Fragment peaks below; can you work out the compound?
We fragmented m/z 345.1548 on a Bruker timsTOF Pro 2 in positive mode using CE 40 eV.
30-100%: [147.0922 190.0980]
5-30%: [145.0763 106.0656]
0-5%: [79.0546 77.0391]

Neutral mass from [M+H]+: 345.1548 - 1.0073 = 344.1475 Da.
How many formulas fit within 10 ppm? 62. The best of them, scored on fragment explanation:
C12H21ClN8O2 -0.2 ppm, 100%
C11H21N8O3P +0.3 ppm, 100%
C17H20N4O4 -2.7 ppm, 100%
C15H19F3N4O2 +4.4 ppm, 100%
C13H16N10O2 +5.1 ppm, 100%
On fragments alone C15H19F3N4O2 and C17H20N4O4 are a draw. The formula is C15H19F3N4O2 (+4.4 ppm, RDBE 7).
The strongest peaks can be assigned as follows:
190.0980 C10H12N3O+, loss of C5H8F3NO
147.0922 C9H11N2+, loss of C6H9F3N2O2
145.0763 C9H9N2+, loss of C6H11F3N2O2
106.0656 C7H8N+, loss of C8H12F3N3O2
Record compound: 3-methoxy-N-(2-methyl-5,6,7,8-tetrahydroquinazolin-6-yl)-3-(trifluoromethyl)azetidine-1-carboxamide [C15H19F3N4O2] COC1(C(F)(F)F)CN(C(=O)NC2CCc3nc(C)ncc3C2)C1
